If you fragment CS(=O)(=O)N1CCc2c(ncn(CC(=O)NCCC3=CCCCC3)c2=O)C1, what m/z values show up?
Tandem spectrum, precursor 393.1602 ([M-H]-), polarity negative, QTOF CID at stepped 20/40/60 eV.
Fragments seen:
63.964|14
78.987|100
150.067|11
228.044|11
242.061|56
393.160|77
Ion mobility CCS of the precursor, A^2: 192.5
